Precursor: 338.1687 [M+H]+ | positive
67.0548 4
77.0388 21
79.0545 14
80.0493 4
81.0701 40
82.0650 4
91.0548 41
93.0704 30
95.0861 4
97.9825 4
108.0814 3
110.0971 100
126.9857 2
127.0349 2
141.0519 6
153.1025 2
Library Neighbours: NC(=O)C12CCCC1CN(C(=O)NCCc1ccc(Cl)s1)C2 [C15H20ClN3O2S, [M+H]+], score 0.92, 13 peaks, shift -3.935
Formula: C17H21F2N3O2
Precursor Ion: C17H22F2N3O2+
Fragments: 141.0519 C8H7F2+; 110.0971 C7H12N+; 93.0704 C7H9+; 91.0548 C7H7+; 82.0650 C5H8N+; 81.0701 C6H9+; 79.0545 C6H7+; 77.0388 C6H5+
Diagnostic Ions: 91.0548 = benzyl/tropylium, 77.0388 = phenyl
Smiles: NC(=O)C12CCCC1CN(C(=O)NC(c1ccccc1)C(F)F)C2
Instrument: Bruker timsTOF Pro 2
Collision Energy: 60 eV
Ccs: 175.8
